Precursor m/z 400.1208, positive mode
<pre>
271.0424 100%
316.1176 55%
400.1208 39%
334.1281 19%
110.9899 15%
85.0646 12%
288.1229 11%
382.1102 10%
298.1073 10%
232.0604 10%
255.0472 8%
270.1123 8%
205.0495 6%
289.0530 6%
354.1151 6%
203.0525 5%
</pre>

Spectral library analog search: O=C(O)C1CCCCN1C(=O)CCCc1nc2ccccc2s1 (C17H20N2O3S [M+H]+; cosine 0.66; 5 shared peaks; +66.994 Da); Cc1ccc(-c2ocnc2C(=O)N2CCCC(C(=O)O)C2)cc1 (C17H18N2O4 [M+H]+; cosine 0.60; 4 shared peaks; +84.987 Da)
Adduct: [M+H]+
Neutral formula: C21H21NO5S
What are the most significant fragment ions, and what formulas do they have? 316.1176 C17H18NO5+; 271.0424 C15H11O3S+; 110.9899 C5H3OS+
Rings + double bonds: 12
Which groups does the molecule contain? lactam; ketone; methoxy; benzene ring; thiophene
Proposed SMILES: COc1cccc(C2C(C(=O)c3cccs3)=C(O)C(=O)N2CC2CCCO2)c1
Instrument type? Orbitrap ID-X
Which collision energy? 20% (normalized)
